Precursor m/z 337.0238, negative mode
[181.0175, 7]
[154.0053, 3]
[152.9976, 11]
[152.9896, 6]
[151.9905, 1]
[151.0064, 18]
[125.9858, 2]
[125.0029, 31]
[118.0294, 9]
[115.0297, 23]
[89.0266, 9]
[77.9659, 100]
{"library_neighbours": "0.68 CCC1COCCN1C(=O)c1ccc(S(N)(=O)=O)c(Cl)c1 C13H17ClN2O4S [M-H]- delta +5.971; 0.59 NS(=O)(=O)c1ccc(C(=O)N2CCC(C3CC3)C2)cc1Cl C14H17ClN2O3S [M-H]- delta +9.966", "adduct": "[M-H]-", "formula": "C12H13ClF2N2O3S", "smiles": "NS(=O)(=O)c1ccc(C(=O)N2CC(CC(F)F)C2)cc1Cl", "name": "2-chloro-4-[3-(2,2-difluoroethyl)azetidine-1-carbonyl]benzene-1-sulfonamide", "instrument": "Bruker timsTOF Pro 2", "collision_energy": "60 eV", "ccs": "179.6"}
